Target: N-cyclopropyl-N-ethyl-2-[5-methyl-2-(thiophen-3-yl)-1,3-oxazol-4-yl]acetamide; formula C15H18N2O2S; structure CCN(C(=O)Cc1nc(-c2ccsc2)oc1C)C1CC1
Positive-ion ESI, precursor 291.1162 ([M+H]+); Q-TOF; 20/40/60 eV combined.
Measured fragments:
{"data": [[291.1167, 81, "C15H19N2O2S+"], [206.0277, 13, "C10H8NO2S+"], [182.1182, 6], [178.0328, 100, "C9H8NOS+"], [112.0761, 5, "C6H10NO+"], [110.9904, 11], [110.0063, 67], [86.0970, 61, "C5H12N+"], [82.9954, 2, "C4H3S+"]]}
Ion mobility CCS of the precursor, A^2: 168.6
